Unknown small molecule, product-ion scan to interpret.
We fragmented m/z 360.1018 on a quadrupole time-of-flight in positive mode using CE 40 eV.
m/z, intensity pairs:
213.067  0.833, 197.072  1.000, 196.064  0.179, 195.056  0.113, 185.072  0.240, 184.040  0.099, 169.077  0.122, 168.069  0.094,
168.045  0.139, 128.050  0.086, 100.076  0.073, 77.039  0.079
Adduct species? [M+H]+. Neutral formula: C17H17N3O4S. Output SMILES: c1cccc(-c2noc3ncc(S(=O)(=O)N4CCC(O)CC4)cc23)c1.
